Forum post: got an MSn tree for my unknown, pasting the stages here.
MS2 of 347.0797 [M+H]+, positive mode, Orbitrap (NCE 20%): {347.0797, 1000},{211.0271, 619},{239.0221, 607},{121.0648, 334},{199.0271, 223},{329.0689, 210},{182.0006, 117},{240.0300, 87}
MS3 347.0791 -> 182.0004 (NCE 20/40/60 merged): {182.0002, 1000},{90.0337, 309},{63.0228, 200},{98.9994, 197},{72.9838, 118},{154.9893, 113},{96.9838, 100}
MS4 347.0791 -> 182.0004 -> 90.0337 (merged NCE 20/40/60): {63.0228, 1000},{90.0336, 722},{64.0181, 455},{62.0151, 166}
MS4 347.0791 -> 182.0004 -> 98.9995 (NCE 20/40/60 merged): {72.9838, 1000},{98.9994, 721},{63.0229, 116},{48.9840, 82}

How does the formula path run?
C17H16ClN2O4+ -(C9H11NO2)-> C8H5ClNO2+ -(C3HNO2)-> C5H4Cl+
Question: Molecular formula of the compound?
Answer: C17H15ClN2O4
Question: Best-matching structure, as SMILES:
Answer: Cc1ccc(OCC(=O)NN=Cc2cc3c(cc2Cl)OCO3)cc1
